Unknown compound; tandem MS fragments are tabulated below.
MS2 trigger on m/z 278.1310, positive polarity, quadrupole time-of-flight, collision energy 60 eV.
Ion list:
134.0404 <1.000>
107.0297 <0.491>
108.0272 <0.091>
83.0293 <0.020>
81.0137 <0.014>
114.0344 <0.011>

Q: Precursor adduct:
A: [M+H]+
Q: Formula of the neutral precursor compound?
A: C14H16FN3O2
Q: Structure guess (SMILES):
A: COC1CC(C(N)=O)N(Cc2ccc(C#N)cc2F)C1
Q: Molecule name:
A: (2S,4S)-1-[(4-cyano-2-fluorophenyl)methyl]-4-methoxypyrrolidine-2-carboxamide
